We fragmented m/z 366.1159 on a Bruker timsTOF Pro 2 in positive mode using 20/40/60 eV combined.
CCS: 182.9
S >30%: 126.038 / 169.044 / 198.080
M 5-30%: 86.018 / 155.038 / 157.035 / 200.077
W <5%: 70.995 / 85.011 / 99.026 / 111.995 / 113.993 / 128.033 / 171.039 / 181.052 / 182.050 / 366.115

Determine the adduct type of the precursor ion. [M+H]+
Assign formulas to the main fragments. 198.080 C9H13ClN3+, 169.044 C7H9N2OS+, 155.038 C7H8ClN2+, 126.038 C6H8NS+
Write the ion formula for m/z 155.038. C7H8ClN2+
Elemental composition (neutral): C16H20ClN5OS
Substructures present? aniline nitrogen, urea, pyridine, piperazine, thiazole, aryl chloride
Annotation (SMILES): Cc1nc(CNC(=O)N2CCN(c3ccc(Cl)cn3)CC2)sc1C
Putative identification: 4-(5-chloropyridin-2-yl)-N-[(4,5-dimethyl-1,3-thiazol-2-yl)methyl]piperazine-1-carboxamide
